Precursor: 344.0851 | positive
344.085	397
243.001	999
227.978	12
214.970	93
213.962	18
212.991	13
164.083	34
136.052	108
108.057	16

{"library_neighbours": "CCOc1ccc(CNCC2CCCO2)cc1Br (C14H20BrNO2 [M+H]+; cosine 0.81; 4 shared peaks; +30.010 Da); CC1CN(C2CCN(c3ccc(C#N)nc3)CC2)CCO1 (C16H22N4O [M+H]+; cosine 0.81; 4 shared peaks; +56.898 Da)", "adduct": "[M+H]+", "formula": "C15H22BrNO3", "fragments": "243.001 C10H12BrO2+, 214.970 C8H8BrO2+, 164.083 C10H12O2+", "rdbe": "5", "smiles": "c1c(Br)cc(OC)c(OCC)c1CNCC1CCCO1", "instrument": "Orbitrap ID-X", "collision_energy": "20% (normalized)"}
